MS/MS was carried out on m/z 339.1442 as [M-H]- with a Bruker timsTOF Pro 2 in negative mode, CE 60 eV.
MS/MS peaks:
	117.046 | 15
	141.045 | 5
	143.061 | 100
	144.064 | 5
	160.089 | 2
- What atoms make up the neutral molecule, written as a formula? C16H19F3N4O
- Assign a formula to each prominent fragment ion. 143.061 C9H7N2-; 141.045 C9H5N2-; 117.046 C7H5N2-
- Structure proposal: CC(NC(=O)N1CCCC(C(F)(F)F)C1)c1nc2ccccc2[nH]1
